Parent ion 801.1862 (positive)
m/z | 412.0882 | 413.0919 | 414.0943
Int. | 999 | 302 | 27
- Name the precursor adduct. [2M+Na]+
- Provide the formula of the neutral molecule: C19H14F3N3O3
- Instrument: Bruker timsTOF Pro 2
- Collision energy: 40 eV
- Collision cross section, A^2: 243.2
